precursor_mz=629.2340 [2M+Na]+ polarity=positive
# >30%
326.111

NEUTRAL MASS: 303.1219
FORMULA: C15H17N3O4
PRECURSOR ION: C30H34N6NaO8+
INSTRUMENT: Bruker timsTOF Pro 2
COLLISION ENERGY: stepped 20/40/60 eV
CCS: 244.7
